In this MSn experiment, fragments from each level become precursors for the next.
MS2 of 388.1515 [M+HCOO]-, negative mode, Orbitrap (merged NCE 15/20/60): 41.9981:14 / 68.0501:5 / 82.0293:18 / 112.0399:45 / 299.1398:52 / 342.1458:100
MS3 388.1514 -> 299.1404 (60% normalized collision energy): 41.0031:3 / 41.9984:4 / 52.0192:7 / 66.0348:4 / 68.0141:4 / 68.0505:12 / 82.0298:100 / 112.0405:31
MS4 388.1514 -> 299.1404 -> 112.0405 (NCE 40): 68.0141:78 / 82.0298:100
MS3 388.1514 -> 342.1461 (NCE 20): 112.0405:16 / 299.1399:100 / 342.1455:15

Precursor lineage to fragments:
C19H22N3O6- -(CH2O2)-> C18H20N3O4-
{"formula": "C18H21N3O4", "smiles": "O=C(NCc1cn(CCO)c(=O)[nH]c1=O)c1ccc2c(c1)CCCC2"}
